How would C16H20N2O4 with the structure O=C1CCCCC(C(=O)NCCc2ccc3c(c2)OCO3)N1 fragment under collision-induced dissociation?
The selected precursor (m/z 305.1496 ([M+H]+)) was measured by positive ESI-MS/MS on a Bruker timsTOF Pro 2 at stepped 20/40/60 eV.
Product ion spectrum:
strong (>30%): 112.077 149.061 166.087 305.150
medium (5-30%): 84.082 91.055 119.050 287.140
